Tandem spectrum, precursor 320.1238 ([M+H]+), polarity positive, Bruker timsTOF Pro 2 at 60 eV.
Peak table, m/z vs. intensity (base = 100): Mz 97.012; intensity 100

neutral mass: 319.1155
formula: C16H18FN3OS
smiles: O=C(NCC1CC(F)CN1Cc1cccs1)c1ccccn1
